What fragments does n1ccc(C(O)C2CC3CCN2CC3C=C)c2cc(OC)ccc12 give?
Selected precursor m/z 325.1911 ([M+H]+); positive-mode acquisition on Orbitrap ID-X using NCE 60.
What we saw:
Product m/z    height [%]     Annotation
81.0697        100            C6H9+
79.0540        93             C6H7+
172.0761       73             C11H10NO+
160.0760       55             C10H10NO+
184.0762       33             C12H10NO+
186.0918       27             C12H12NO+
67.0541        24             C5H7+
198.0920       22             C13H12NO+
82.0650        19             C5H8N+
173.0839       19             C11H11NO+
44.0494        18             C2H6N+
55.0541        16             C4H7+
80.0493        16             C5H6N+
53.0384        13             C4H5+
210.0923       11             C14H12NO+
91.0541        10             C7H7+
108.0806       10             C7H10N+
134.0965       10             C9H12N+
174.0919       9              C11H12NO+
251.1191       9              C16H15N2O+
